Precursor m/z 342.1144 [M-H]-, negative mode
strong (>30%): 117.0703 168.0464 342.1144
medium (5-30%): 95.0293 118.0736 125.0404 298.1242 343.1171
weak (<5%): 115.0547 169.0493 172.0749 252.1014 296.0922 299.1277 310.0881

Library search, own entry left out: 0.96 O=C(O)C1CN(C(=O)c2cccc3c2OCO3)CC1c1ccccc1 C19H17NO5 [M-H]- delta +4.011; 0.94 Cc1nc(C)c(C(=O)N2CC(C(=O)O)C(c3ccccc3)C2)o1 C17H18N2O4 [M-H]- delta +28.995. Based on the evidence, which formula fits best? C19H18FNO4. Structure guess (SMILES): COc1ccc(F)cc1C(=O)N1CC(C(=O)O)C(c2ccccc2)C1. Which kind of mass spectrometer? Bruker timsTOF Pro 2. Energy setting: stepped 20/40/60 eV. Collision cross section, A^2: 191.7.
